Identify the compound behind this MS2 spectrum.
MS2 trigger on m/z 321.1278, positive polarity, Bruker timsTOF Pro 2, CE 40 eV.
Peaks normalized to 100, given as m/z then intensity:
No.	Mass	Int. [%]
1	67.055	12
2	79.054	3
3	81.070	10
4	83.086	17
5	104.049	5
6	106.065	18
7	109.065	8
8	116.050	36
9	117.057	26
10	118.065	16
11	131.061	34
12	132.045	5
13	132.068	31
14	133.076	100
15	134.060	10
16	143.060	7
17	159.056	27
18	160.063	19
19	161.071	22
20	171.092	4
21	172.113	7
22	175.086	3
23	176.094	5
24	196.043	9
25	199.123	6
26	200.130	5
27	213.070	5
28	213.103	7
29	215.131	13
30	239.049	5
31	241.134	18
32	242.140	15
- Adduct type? [M+H]+
- Provide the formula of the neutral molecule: C16H20N2O3S
- Identified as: 2-(cyclopent-2-en-1-yl)-N-(1-methanesulfonyl-2,3-dihydro-1H-indol-4-yl)acetamide
- Structure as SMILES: S(C)(=O)(=O)N1CCc2c(NC(=O)CC3C=CCC3)cccc21
